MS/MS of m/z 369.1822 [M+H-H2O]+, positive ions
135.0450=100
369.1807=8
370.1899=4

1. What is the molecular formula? C21H26N2O5
2. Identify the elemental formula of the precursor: C21H25N2O4+
3. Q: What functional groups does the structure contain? amide, methoxy, benzene ring, piperidine, furan
4. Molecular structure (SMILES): CCOc1cc(CNC(=O)C2CCCCN2C(=O)c2ccco2)ccc1OC
5. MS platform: Bruker timsTOF Pro 2
6. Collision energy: 20 eV
7. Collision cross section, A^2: 194.9
